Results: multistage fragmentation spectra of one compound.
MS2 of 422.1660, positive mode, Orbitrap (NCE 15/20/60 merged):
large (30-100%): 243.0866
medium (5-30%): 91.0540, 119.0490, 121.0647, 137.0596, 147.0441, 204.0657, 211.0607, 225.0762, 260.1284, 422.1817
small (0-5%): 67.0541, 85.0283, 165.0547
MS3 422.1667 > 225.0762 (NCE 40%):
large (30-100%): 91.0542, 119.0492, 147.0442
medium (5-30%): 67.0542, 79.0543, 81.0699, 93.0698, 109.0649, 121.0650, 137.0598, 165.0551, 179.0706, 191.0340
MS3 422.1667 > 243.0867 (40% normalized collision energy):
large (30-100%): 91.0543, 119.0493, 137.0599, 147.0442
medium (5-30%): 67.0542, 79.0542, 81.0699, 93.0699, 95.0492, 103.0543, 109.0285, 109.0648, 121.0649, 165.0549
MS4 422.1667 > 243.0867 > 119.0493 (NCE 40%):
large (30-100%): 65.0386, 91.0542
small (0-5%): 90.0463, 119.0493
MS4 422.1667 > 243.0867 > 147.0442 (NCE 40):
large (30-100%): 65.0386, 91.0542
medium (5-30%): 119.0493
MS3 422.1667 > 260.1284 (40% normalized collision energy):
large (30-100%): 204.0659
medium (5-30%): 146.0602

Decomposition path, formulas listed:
C17H28NO11+ -(C6H15NO6)-> C11H13O5+
C17H28NO11+ -(C6H13NO5)-> C11H15O6+ -(C3H8O5)-> C8H7O+
C17H28NO11+ -(C6H13NO5)-> C11H15O6+ -(C2H8O4)-> C9H7O2+
{"adduct": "[M+NH4]+", "formula": "C17H24O11", "class": "Terpene glycosides", "np_class": "Terpenoids > Monoterpenoids", "smiles": "COC(=O)C1=COC(OC2OC(CO)C(O)C(O)C2O)C2C(C(=O)O)CCC12", "name": "11-Methylforsythide"}
